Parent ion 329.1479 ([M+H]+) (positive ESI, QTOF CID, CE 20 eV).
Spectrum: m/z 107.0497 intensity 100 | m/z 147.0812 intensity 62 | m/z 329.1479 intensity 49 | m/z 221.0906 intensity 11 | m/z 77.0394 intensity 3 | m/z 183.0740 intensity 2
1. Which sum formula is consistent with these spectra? C16H19F3N2O2
2. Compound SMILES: O=C1C(N(Cc2cccc(O)c2)C2CC2)CCN1CC(F)(F)F
